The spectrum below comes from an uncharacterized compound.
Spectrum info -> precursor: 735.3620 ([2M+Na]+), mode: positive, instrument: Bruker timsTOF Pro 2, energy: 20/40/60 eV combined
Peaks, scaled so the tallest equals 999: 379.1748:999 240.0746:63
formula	C19H24N4O3
smiles	O=C(O)CCC1CCCCN1C(=O)CCc1nncn1-c1ccccc1
